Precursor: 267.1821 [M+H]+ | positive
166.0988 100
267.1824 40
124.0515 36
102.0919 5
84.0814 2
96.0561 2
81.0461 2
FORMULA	C13H22N4O2
RDBE	5
GROUPS	alcohol; urea; pyrazole
SMILES	C(=O)(Nc1cn(C)nc1C(C)C)NC1(CO)CCC1
INSTRUMENT	Bruker timsTOF Pro 2
COLLISION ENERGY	stepped 20/40/60 eV
CCS	166.3
